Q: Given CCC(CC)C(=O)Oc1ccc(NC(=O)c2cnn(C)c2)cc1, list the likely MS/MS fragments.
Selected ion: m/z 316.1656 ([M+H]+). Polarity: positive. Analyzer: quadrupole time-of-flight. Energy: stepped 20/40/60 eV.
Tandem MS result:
+++ (> 30 %)	109.040 / 218.093 / 316.166
++ (5–30 %)	71.085
+ (≤ 5 %)	82.028 / 83.061 / 99.080 / 108.044
